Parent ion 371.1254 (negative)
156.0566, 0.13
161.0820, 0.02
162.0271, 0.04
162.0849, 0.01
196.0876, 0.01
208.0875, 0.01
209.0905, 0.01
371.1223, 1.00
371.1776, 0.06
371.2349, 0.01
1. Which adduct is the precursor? [M-H]-
2. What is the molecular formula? C15H16F4N6O
3. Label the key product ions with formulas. 156.0566 C9H6N3-
4. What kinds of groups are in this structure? pyrimidine; trifluoromethyl; aryl fluoride
5. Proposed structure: c1(N(C)CC2CN(c3cc(C(F)(F)F)ncn3)C2)nc(C)c(F)c(=O)[nH]1
6. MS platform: Orbitrap ID-X
7. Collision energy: NCE 20%
